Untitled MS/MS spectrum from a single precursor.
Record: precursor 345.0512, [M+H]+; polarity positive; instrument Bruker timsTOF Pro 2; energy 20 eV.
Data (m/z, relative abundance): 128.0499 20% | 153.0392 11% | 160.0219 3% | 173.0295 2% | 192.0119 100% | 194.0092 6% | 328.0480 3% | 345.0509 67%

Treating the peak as [M+H]+ leaves a neutral of 345.0512 - 1.0073 = 344.0439 Da.
Formula: C17H10F2N2O2S, +2.4 ppm, RDBE 13 (one of 133 candidates at 10 ppm).
Assigned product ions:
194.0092 C6H6F2NO2S+, loss of C11H5N
192.0119 C9H6NO2S+, loss of C8H5F2N
128.0499 C9H6N+, loss of C8H5F2NO2S
Candidate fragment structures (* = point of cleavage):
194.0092 *c1cc(F)c(NS(*)(=O)=O)c(F)c1
192.0119 *S(=O)(=O)c1cccc2cccnc12
128.0499 *c1cccc2cccnc12
The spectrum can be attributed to N-(4-ethynyl-2,6-difluorophenyl)quinoline-8-sulfonamide, C17H10F2N2O2S, C#Cc1cc(F)c(NS(=O)(=O)c2cccc3cccnc23)c(F)c1.
